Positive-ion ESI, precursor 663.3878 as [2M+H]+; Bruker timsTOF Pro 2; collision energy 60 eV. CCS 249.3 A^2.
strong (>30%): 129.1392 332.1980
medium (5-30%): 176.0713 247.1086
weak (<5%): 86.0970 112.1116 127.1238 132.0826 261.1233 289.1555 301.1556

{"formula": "C18H25N3O3", "fragments": "332.1980 C18H26N3O3+; 289.1555 C16H21N2O3+; 247.1086 C13H15N2O3+; 176.0713 C10H10NO2+; 129.1392 C7H17N2+", "smiles": "CCC1CN(C)CCN1C(=O)Cc1ccc(N2CCOC2=O)cc1"}
